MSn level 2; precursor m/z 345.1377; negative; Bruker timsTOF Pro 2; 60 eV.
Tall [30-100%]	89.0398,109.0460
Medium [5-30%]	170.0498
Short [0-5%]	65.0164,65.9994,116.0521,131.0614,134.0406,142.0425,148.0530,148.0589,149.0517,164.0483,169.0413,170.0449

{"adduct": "[M-H]-", "formula": "C17H19FN4O3", "smiles": "Cc1ccc(F)c(-n2cc(O)c(C(=O)NC3CCC(=O)N(C)C3)n2)c1", "name": "1-(2-fluoro-5-methylphenyl)-4-hydroxy-N-(1-methyl-6-oxopiperidin-3-yl)-1H-pyrazole-3-carboxamide"}
